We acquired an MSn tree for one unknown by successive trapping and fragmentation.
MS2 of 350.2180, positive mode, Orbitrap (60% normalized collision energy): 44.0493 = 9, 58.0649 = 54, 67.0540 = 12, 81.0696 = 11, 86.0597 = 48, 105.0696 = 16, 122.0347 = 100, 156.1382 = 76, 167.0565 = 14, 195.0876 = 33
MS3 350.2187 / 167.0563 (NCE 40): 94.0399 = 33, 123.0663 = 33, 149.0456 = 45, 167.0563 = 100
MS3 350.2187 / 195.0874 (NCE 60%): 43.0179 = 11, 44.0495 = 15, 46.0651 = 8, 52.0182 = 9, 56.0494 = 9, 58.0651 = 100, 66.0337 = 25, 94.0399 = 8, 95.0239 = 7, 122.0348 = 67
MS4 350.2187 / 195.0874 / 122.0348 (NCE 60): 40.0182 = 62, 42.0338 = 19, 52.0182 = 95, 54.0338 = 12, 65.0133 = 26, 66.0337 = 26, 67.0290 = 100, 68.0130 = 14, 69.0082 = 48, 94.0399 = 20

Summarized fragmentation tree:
C17H28N5O3+, minus C11H21NO gives C6H7N4O2+
C17H28N5O3+, minus C9H17NO gives C8H11N4O2+, minus C3H7NO gives C5H4N3O+
Give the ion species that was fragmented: [M+H]+. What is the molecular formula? C17H27N5O3. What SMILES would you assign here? n1(CC(=O)N(C)C)ccc(NC(=O)N2CCC3(CCOCC3)CC2)n1.
